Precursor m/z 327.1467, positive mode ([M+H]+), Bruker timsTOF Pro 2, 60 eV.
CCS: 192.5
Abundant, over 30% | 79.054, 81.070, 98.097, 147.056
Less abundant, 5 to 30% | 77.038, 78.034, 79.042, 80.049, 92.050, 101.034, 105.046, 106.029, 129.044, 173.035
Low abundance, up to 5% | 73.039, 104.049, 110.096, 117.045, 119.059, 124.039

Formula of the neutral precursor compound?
C17H18N4O3
Substructures:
amide, lactam, pyridine, piperazine
What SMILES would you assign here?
O=C1CN(C(=O)c2cc(-c3cccnc3)on2)C2CCCCC2N1
